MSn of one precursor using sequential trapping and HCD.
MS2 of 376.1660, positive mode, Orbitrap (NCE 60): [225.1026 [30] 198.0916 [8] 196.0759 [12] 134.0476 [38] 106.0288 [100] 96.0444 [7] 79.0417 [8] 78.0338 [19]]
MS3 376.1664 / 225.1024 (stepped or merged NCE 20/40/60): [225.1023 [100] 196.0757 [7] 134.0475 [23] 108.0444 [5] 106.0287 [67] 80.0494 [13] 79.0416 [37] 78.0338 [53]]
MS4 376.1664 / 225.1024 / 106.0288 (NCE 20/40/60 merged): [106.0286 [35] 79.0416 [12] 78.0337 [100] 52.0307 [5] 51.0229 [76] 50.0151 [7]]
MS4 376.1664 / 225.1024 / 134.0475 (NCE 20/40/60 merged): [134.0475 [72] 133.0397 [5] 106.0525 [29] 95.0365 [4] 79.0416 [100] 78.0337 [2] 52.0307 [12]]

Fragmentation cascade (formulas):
C22H22N3O3+, minus C8H9NO2 gives C14H13N2O+, minus C8H9N gives C6H4NO+
C22H22N3O3+, minus C8H9NO2 gives C14H13N2O+, minus C7H7 gives C7H6N2O+
- What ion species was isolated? [M+H]+
- Candidate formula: C22H21N3O3
- What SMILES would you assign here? COc1ccc(NC(=O)C(Cc2ccccc2)NC(=O)c2cccnc2)cc1
